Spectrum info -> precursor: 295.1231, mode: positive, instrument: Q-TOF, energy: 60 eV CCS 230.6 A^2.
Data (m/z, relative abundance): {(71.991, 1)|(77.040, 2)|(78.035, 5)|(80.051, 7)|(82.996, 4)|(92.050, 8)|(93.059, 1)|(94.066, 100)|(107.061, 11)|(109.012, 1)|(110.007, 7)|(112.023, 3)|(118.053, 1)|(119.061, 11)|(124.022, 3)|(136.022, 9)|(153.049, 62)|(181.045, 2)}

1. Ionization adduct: [M+H]+
2. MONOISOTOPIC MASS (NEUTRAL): 294.1150
3. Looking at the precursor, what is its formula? C13H19N4O2S+
4. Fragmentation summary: 153.049 C7H9N2S+, 107.061 C6H7N2+, 94.066 C6H8N+
5. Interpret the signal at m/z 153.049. C7H9N2S+
6. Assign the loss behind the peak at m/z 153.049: C6H10N2O2
7. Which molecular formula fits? C13H18N4O2S
8. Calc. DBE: 7
9. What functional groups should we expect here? amide; thioether; pyrrolidine; pyrimidine
10. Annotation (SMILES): Cc1cc(C)nc(SCC(=O)N2CCCC2C(N)=O)n1
